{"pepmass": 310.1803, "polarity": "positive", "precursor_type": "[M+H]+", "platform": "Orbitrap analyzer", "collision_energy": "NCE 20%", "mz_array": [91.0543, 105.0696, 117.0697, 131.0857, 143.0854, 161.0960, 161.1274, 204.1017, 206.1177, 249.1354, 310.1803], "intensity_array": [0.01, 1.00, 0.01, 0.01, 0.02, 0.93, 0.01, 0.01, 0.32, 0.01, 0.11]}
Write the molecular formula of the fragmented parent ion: C20H24NO2+
Which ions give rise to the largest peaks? 206.1177 C12H16NO2+, 161.0960 C11H13O+, 105.0696 C8H9+
Which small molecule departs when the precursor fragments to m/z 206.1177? C8H8
From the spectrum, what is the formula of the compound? C20H23NO2
Common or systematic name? 4-phenyl-N-(1-phenylethyl)tetrahydro-2H-pyran-4-carboxamide
2D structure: CC(NC(=O)C1(c2ccccc2)CCOCC1)c1ccccc1
